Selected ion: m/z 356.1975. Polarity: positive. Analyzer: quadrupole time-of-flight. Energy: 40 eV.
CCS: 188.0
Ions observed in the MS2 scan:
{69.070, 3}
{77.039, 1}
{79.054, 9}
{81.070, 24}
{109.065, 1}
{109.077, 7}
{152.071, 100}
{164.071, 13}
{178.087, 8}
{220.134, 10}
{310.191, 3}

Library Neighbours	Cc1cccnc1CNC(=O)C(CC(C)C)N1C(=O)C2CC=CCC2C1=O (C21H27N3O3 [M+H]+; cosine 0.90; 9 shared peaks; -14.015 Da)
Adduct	[M+H]+
Formula	C20H25N3O3
Fragments	220.134 C13H18NO2+, 164.071 C9H10NO2+, 152.071 C8H10NO2+, 81.070 C6H9+, 79.054 C6H7+
Smiles	Cc1cccc(NC(=O)C(CC(C)C)N2C(=O)C3CC=CCC3C2=O)n1
Name	2-(1,3-dioxo-2,3,3a,4,7,7a-hexahydro-1H-isoindol-2-yl)-4-methyl-N-(6-methylpyridin-2-yl)pentanamide
